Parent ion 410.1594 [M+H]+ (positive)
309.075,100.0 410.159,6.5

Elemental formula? C23H23NO6. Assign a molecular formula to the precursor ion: C23H24NO6+. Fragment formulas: 309.075 C18H13O5+. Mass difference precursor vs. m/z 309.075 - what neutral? C5H11NO. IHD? 13. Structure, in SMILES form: C1CCOC1CNC(=O)c1ccc(Oc2c(C)oc3cc(OC)ccc3c2=O)cc1. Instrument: Orbitrap ID-X. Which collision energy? NCE 20%.
